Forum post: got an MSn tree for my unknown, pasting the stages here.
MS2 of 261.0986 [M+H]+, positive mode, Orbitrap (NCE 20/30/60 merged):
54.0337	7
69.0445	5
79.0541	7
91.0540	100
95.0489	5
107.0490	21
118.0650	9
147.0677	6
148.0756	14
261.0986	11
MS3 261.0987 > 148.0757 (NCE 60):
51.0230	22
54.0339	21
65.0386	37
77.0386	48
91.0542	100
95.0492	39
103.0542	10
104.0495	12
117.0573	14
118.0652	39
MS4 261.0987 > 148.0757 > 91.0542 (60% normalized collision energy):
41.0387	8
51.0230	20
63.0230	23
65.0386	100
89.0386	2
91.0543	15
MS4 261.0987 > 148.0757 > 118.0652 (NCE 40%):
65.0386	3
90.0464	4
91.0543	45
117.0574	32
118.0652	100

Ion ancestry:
C12H13N4O3+ -(C3H3N3O2)-> C9H10NO+ -(C2H3NO)-> C7H7+
C12H13N4O3+ -(C3H3N3O2)-> C9H10NO+ -(CH2O)-> C8H8N+
Question: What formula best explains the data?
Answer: C12H12N4O3
Question: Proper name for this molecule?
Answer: Benznidazole
Question: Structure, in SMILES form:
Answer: O=C(Cn1ccnc1[N+](=O)[O-])NCc1ccccc1
